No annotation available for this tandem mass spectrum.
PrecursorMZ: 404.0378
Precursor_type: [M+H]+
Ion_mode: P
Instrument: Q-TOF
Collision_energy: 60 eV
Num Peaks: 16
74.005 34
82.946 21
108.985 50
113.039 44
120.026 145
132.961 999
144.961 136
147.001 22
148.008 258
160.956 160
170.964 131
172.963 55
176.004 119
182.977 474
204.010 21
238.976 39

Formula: C16H13Cl2F2N3O3
Smiles: O=C(c1ccc(Oc2cccc(Cl)c2Cl)nn1)N1CCOCC(F)(F)C1
